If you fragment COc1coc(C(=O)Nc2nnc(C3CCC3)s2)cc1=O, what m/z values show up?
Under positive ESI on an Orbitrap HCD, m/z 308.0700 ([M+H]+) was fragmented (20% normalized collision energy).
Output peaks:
{127.0384, 26}(C6H7O3+) {153.0175, 3}(C7H5O4+) {182.0377, 6}(C7H8N3OS+) {221.0359, 8} {221.0918, 11} {230.0411, 4} {252.0799, 3}(C11H14N3O2S+) {266.0593, 3}(C11H12N3O3S+) {280.0385, 15}(C11H10N3O4S+) {280.0751, 7}(C12H14N3O3S+) {308.0698, 100}(C13H14N3O4S+)
